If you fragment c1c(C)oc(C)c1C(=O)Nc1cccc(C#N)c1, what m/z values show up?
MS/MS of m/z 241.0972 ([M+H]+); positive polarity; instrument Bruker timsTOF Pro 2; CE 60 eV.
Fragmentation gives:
- STRONG [> 30 %]: 75.0230, 81.0335, 90.0341, 102.0339, 123.0444
- MEDIUM [5–30 %]: 74.0157, 76.0183, 77.0382, 95.0492, 117.0444, 130.0392
- WEAK [≤ 5 %]: 67.0549
